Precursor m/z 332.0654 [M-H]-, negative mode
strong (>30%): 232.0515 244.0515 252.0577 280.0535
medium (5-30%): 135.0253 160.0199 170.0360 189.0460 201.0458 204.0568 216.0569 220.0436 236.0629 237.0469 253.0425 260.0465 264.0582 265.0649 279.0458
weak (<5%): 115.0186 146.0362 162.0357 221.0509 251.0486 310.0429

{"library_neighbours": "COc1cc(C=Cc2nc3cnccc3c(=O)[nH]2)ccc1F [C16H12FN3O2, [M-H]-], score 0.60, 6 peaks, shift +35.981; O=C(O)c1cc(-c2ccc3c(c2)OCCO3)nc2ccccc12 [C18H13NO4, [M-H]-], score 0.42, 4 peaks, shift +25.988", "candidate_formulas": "C16H10F3N3O2 (+0.5 ppm), C19H12FN3S (-2.8 ppm), C19H9F2N3O (+3.9 ppm), C11H19ClF2NO4P (+5.5 ppm), C12H16ClF4NO3 (-8.4 ppm); 83 CHNOPSFCl formulas within 10 ppm", "formula": "C16H10F3N3O2", "groups": "benzene ring; pyridine; pyrimidine; aryl fluoride", "smiles": "FC(F)Oc1ccc(C=Cc2nc3cnccc3c(=O)[nH]2)cc1F", "instrument": "Bruker timsTOF Pro 2", "collision_energy": "60 eV", "ccs": "176.0"}
